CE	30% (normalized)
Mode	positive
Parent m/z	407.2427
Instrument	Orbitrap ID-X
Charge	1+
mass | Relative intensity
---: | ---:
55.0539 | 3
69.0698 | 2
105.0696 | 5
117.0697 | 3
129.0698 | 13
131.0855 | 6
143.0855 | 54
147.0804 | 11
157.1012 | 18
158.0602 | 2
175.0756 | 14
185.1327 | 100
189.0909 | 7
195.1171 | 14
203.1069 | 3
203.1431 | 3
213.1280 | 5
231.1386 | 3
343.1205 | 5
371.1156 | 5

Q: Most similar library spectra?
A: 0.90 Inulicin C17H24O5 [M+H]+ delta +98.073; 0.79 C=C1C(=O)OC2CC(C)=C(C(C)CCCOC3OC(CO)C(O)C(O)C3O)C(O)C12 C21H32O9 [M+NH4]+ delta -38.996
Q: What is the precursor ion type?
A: [M+H]+
Q: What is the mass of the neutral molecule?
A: 406.2355
Q: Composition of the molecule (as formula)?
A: C23H34O6
Q: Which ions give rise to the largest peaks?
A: 185.1327 C14H17+; 175.0756 C11H11O2+; 157.1012 C12H13+; 143.0855 C11H11+; 129.0698 C10H9+
Q: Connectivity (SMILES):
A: C=C1C(=O)OC2CC(C)=C(C(C)CCCOC(C)=O)C(OC(=O)CC(C)CC)C12
